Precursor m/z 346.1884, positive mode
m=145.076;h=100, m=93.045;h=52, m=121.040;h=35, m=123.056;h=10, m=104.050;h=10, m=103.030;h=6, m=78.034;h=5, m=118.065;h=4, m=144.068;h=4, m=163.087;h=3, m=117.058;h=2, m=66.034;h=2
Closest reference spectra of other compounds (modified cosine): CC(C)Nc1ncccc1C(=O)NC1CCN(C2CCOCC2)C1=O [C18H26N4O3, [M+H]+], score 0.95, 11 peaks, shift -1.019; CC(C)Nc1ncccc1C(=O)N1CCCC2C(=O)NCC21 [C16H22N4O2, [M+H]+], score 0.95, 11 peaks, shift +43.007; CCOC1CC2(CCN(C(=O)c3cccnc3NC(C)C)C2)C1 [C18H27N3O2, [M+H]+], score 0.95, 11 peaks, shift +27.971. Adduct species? [M+H]+. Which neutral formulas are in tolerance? C15H28N3O4P (-1.8 ppm), C16H28ClN3O3 (-2.3 ppm), C17H23N5O3 (+3.0 ppm), C9H28ClN9OS (-4.3 ppm); 36 CHNOPSFCl formulas within 10 ppm. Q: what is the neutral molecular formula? C17H23N5O3. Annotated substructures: amide, methoxy, pyridine, pyrrolidine. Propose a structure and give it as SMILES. n1cccc(C(=O)N2CC(OC)CC2c2nc(C)no2)c1NC(C)C. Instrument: Bruker timsTOF Pro 2. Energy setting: 60 eV. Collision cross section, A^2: 180.6.
